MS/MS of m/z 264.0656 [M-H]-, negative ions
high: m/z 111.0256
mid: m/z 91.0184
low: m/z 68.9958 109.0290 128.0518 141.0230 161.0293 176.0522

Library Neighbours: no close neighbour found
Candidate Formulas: C11H11F4NO2 (+1.1 ppm), C11H20ClNS2 (+1.2 ppm), C10H17Cl2N3O (-7.5 ppm), C12H15N3S2 (+8.1 ppm); 27 CHNOPSFCl formulas within 10 ppm
Formula: C11H11F4NO2
Fragments: 111.0256 C6H4FO-; 91.0184 C6H3O-
Name: 2-(2-fluorophenoxy)-N-(2,2,2-trifluoroethyl)propanamide
Smiles: CC(Oc1ccccc1F)C(=O)NCC(F)(F)F
Instrument: Bruker timsTOF Pro 2
Collision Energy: 40 eV
Ccs: 151.5
